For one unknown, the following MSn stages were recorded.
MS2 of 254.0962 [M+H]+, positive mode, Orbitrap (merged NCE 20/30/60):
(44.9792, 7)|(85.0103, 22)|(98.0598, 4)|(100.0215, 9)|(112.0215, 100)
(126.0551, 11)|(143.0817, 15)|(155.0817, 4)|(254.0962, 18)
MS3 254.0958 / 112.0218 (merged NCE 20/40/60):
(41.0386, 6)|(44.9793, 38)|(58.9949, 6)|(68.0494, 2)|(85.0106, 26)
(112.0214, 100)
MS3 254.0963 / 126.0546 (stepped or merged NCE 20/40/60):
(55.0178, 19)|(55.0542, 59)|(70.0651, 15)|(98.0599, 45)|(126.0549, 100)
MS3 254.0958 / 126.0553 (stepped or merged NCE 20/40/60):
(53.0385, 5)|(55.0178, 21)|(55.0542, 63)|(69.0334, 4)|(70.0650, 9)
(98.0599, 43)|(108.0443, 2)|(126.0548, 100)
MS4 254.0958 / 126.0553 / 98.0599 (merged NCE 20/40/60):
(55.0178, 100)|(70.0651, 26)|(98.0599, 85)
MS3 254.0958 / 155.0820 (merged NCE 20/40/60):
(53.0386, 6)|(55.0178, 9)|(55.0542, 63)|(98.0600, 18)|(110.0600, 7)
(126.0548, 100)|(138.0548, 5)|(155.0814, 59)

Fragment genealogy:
C11H16N3O2S+, minus C6H10N2O2 gives C5H6NS+
C11H16N3O2S+, minus C5H8N2S gives C6H8NO2+, minus CO gives C5H8NO+
C11H16N3O2S+, minus C4H5NS gives C7H11N2O2+
formula: C11H15N3O2S
smiles: Cc1ncsc1CNC(=O)C1CCNC(=O)C1
